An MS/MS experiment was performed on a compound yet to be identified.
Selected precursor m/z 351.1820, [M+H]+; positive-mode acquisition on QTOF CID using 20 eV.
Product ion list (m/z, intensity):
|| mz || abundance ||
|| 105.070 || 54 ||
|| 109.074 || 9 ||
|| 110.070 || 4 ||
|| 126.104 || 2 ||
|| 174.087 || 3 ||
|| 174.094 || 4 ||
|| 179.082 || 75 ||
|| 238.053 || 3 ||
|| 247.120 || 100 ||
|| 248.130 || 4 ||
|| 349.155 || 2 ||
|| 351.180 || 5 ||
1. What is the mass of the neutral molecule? 350.1743
2. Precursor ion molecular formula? C20H23N4O2+
3. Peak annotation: 247.120 C12H15N4O2+, 179.082 C9H11N2O2+, 109.074 C6H9N2+, 105.070 C8H9+
4. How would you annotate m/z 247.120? C12H15N4O2+
5. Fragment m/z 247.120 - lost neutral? C8H8
6. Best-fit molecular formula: C20H22N4O2
7. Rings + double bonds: 12
8. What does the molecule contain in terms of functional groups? amide; benzene ring; pyridine; pyrazole
9. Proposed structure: c1cnn(CCCNC(=O)c2ccc(OC(C)c3ccccc3)nc2)c1
